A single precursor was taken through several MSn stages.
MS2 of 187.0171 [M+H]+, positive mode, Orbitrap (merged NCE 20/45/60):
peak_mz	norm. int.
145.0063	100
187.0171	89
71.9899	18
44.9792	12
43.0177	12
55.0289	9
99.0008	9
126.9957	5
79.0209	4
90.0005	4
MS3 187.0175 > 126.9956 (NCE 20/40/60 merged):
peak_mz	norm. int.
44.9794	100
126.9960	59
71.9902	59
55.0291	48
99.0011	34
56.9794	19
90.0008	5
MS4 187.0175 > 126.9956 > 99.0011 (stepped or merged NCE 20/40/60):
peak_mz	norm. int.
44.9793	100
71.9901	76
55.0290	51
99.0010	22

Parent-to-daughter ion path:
C6H7N2O3S+ -(C2H4O2)-> C4H3N2OS+ -(CO)-> C3H3N2S+
Formula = C6H6N2O3S
Smiles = C(C)(=O)Nc1nc(C(=O)O)cs1
